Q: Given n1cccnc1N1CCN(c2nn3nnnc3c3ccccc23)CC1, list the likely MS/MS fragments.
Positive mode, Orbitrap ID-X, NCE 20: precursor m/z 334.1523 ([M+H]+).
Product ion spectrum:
strong (>30%): 148.0867	122.0711 | medium (5-30%): 149.0820	334.1518	163.0977	157.0757	162.0898	278.1400	96.0554 | weak (<5%): 183.0916	121.0632	134.0711	237.1134	144.0554	146.0711	120.0554	130.0649
